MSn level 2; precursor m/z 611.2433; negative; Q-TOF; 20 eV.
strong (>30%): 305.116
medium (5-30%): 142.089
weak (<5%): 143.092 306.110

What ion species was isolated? [2M-H]-. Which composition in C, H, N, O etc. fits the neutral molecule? C12H22N2O5S. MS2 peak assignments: 142.089 C7H12NO2-. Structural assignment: CC1CCN(C(=O)NCC(C)S(C)(=O)=O)CC1C(=O)O.
